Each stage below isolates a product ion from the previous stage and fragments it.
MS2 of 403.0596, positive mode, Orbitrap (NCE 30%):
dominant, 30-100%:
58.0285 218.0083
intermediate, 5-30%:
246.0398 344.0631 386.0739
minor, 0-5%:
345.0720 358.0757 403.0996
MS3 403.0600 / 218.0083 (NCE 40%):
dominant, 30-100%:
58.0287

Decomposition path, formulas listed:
C16H17F2N2O4S2+, minus C8H11NO2S gives C8H6F2NO2S+
ADDUCT	[M+H]+
FORMULA	C16H16F2N2O4S2
SMILES	NC(=O)COc1c(F)cc(SCCNS(=O)(=O)c2ccccc2)cc1F
NAME	PEPA
